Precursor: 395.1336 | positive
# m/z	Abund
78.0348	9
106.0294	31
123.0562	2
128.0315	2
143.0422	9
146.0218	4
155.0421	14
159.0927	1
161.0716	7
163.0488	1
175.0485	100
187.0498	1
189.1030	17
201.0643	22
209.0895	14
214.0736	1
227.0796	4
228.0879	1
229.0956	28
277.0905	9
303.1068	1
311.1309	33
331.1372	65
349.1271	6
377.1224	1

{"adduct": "[M+H]+", "neutral_mass": "394.1253", "candidate_formulas": "C18H17F3N4O3 (+2.7 ppm), C15H26N2O6S2 (+7.9 ppm), C13H28FO8PS (+9.3 ppm), C11H23N8O4PS (-9.5 ppm); 164 CHNOPSFCl formulas within 10 ppm", "formula": "C18H17F3N4O3", "smiles": "O=C(NC1CCN(c2ccc(C(F)(F)F)cn2)CC1)c1ccc(C(=O)O)nc1", "instrument": "Bruker timsTOF Pro 2", "collision_energy": "40 eV", "ccs": "196.6"}
